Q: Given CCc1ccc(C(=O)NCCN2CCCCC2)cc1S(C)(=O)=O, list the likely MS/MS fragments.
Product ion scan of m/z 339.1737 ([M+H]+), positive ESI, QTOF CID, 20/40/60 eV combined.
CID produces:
86.097 7 C5H12N+
104.062 9 C8H8+
131.050 7 C9H7O+
174.092 28 C11H12NO+
175.099 16 C11H13NO+
211.043 45 C10H11O3S+
254.085 100 C12H16NO3S+
339.174 88 C17H27N2O3S+
